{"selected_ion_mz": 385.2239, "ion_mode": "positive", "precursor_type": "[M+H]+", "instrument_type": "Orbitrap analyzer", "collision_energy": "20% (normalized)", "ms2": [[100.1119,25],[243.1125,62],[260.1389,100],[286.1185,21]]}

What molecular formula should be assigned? C21H28N4O3. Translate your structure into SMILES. CCOc1ccc(-c2ccc(=O)n(CCNC(=O)NC3CCCCC3)n2)cc1.
